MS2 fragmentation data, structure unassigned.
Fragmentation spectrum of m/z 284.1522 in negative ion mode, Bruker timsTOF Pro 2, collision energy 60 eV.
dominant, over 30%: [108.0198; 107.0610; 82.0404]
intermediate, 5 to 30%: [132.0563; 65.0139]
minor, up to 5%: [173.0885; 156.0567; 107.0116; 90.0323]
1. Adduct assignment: [M-H]-
2. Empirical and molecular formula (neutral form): C15H19N5O
3. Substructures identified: amide; pyrazole
4. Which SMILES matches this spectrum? C1CCCC1n1nccc1NC(=O)c1cc(C2CC2)[nH]n1
